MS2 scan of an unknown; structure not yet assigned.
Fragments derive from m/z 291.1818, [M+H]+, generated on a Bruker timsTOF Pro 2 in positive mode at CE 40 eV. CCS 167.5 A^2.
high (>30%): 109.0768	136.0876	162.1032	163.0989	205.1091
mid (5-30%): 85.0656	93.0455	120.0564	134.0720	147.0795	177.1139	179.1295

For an [M+H]+ ion, the uncharged species has mass 291.1818 - 1.0073 = 290.1745 Da.
11 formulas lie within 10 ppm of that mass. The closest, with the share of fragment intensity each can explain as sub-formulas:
C15H22N4O2 +0.9 ppm, 100%
C8H22N10S -1.5 ppm, 33%
C8H19FN10O +6.2 ppm, 74%
C13H21F3N4 +9.3 ppm, 47%
Given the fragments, C15H22N4O2 is the most plausible formula (+0.9 ppm; RDBE 7).
Consistent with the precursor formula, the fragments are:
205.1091 C10H13N4O+, loss of C5H10O
163.0989 C8H11N4+, loss of C7H12O2
162.1032 C9H12N3+, loss of C6H11NO2
136.0876 C7H10N3+, loss of C8H13NO2
109.0768 C6H9N2+, loss of C9H14N2O2
Annotated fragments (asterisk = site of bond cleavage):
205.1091 *C(=O)N1CCN(c2nccnc2C)CC1
163.0989 *c1nccnc1N1CCN(*)CC1
162.1032 *CCN(CC*)c1nccnc1C
Correct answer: COC(C(=O)N1CCN(c2nccnc2C)CC1)C1CC1 with formula C15H22N4O2
